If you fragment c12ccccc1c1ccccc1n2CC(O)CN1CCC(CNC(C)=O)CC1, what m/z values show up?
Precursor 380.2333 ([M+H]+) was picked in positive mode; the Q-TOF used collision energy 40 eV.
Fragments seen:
98.0970 / 7 (C6H12N+), 110.0971 / 7 (C7H12N+), 140.1075 / 2 (C8H14NO+), 169.1342 / 17 (C9H17N2O+), 180.0817 / 100 (C13H10N+), 206.0971 / 20 (C15H12N+), 213.1607 / 16 (C11H21N2O2+), 321.1968 / 8 (C21H25N2O+), 380.2339 / 12 (C23H30N3O2+)
